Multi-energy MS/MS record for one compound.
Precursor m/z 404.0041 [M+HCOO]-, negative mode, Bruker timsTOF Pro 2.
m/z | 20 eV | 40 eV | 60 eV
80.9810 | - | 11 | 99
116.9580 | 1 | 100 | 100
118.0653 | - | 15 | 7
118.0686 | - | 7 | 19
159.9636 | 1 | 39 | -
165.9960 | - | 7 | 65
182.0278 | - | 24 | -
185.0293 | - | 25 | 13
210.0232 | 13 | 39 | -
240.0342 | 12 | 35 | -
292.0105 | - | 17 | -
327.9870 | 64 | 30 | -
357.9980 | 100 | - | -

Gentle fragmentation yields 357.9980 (C14H13ClNO4S2-) as the main ion, while stronger fragmentation makes 116.9580 (C4H2ClS-) the main ion.
Question: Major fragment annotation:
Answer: 357.9980 C14H13ClNO4S2-; 327.9870 C13H11ClNO3S2-; 292.0105 C13H10NO3S2-; 240.0342 C10H10NO4S-; 210.0232 C9H8NO3S-; 185.0293 C8H9O3S-; 182.0278 C8H8NO2S-; 165.9960 C7H4NO2S-
Question: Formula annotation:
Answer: C14H14ClNO4S2
Question: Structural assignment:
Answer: O=C(NCc1ccc(S(=O)(=O)CCO)cc1)c1ccc(Cl)s1
